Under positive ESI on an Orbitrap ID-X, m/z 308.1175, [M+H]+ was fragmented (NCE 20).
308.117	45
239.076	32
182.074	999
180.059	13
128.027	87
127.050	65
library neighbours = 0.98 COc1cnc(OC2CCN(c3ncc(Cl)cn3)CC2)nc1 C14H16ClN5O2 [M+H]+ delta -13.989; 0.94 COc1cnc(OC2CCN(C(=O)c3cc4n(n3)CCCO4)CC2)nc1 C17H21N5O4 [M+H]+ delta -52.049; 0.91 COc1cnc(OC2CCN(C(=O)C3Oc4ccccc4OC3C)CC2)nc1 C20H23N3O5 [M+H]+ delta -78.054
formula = C13H17N5O2S
fragments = 182.074 C8H12N3S+, 128.027 C4H6N3S+, 127.050 C5H7N2O2+
smiles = COc1cnc(OC2CCN(c3nc(C)ns3)CC2)nc1
